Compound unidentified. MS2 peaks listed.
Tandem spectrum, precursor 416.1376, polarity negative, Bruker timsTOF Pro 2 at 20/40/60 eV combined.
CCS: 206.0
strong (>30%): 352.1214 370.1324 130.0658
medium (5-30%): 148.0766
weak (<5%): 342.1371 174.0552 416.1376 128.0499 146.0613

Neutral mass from [M+HCOO]-: 416.1376 - 44.9982 = 371.1394 Da.
Accurate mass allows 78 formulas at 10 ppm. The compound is C20H22ClN3O2 (-1.8 ppm, 11 rings plus double bonds).
Fragment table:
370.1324 C20H21ClN3O2-, loss of formic acid from the adduct (CH2O2)
352.1214 C20H19ClN3O-, loss of CH4O3
342.1371 C19H21ClN3O-, loss of C2H2O3
148.0766 C9H10NO-, loss of C12H13ClN2O3
130.0658 C9H8N-, loss of C12H15ClN2O4
Substructures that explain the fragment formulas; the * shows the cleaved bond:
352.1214 *C1Cc2ccccc2C1NC(=O)NC1CCN(c2cccc(Cl)c2)C1
342.1371 *Cc1ccccc1C(*)NC(=O)NC1CCN(c2cccc(Cl)c2)C1
148.0766 *NC1c2ccccc2CC1O
130.0658 *NC1c2ccccc2CC1*
Compound: O=C(NC1CCN(c2cccc(Cl)c2)C1)NC1c2ccccc2CC1O; Formula: C20H22ClN3O2
